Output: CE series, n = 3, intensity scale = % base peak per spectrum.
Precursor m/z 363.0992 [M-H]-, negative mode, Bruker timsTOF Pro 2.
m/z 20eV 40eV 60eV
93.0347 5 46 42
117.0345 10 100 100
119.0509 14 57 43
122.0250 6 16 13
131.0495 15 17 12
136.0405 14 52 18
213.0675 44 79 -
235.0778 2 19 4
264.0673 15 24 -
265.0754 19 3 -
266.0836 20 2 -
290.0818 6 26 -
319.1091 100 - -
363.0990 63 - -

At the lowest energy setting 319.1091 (C19H15N2O3-) is the base peak; at the highest, 117.0345 (C8H5O-) is.
Formula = C20H16N2O5
Smiles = O=C(c1cc(=O)c2ccccc2o1)N(Cc1ccc([N+](=O)[O-])cc1)C1CC1
